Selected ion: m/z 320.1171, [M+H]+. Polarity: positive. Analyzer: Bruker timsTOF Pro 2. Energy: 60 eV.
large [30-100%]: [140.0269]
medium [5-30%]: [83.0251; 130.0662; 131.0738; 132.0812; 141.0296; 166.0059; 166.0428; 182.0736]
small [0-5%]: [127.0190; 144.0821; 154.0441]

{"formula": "C16H18ClN3O2", "smiles": "Cc1noc(CCC(=O)N2CC(C)(C)c3c(Cl)cccc32)n1", "name": "1-(4-chloro-3,3-dimethyl-2,3-dihydro-1H-indol-1-yl)-3-(3-methyl-1,2,4-oxadiazol-5-yl)propan-1-one"}
